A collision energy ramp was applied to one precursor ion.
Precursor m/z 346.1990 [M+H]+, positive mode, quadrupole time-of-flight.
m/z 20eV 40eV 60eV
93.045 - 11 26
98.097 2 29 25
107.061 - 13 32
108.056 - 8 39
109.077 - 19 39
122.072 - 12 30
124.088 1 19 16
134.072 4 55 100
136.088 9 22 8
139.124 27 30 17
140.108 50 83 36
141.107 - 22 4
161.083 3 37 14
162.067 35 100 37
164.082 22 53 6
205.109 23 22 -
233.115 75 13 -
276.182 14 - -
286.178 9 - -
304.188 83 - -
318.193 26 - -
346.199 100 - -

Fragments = 304.188 C14H22N7O+; 233.115 C10H13N6O+; 205.109 C10H13N4O+; 164.082 C8H10N3O+; 162.067 C8H8N3O+; 161.083 C8H9N4+; 140.108 C8H14NO+; 139.124 C8H15N2+
Formula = C16H23N7O2
Smiles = CC(=O)N1CCN(C(=O)c2nnn(-c3ccn(C)n3)c2C)C(C)(C)C1
